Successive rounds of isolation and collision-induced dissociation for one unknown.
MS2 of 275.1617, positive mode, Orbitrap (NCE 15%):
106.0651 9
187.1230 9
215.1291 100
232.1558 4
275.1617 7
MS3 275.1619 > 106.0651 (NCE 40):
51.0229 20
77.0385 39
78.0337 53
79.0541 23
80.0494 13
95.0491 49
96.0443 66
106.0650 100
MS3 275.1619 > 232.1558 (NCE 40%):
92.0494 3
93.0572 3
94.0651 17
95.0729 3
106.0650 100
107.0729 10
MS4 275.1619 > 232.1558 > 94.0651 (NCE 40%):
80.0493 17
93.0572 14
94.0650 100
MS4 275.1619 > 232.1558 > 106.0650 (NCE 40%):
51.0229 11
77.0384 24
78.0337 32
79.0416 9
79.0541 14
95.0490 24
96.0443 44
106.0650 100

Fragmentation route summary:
C13H19N6O+ -(C6H11N5O)-> C7H8N+
C13H19N6O+ -(CHNO)-> C12H18N5+ -(C6H10N4)-> C6H8N+
C13H19N6O+ -(CHNO)-> C12H18N5+ -(C5H10N4)-> C7H8N+
Question: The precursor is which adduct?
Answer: [M+H]+
Question: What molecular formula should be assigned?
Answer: C13H18N6O
Question: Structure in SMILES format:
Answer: CC(C)(NC(N)=O)c1cn(CCc2cccnc2)nn1
